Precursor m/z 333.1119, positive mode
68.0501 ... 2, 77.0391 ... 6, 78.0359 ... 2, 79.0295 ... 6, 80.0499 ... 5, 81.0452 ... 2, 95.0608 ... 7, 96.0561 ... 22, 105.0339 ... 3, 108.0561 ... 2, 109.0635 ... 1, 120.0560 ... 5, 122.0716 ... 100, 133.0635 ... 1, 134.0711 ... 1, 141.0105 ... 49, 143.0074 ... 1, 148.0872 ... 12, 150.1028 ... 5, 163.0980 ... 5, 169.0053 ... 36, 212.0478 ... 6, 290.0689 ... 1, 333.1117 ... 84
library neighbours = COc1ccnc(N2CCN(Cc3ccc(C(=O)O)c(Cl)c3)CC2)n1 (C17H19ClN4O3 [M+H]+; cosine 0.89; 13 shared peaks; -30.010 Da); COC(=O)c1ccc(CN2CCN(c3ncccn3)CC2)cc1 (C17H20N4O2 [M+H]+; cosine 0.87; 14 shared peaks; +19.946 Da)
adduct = [M+H]+
candidate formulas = C8H19Cl2FN8O (+1.0 ppm), C16H17ClN4O2 (+1.9 ppm), C14H22ClN2O3P (-3.1 ppm), C16H16F4O3 (+3.2 ppm), C14H13F5N4 (-4.3 ppm); 81 CHNOPSFCl formulas within 10 ppm
formula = C16H17ClN4O2
fragments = 212.0478 C10H11ClNO2+; 169.0053 C8H6ClO2+; 148.0872 C8H10N3+; 141.0105 C7H6ClO+; 122.0716 C6H8N3+; 96.0561 C4H6N3+; 95.0608 C5H7N2+; 77.0391 C6H5+
smiles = O=C(O)c1ccc(CN2CCN(c3ncccn3)CC2)cc1Cl
instrument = Bruker timsTOF Pro 2
collision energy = 20/40/60 eV combined
ccs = 183.6
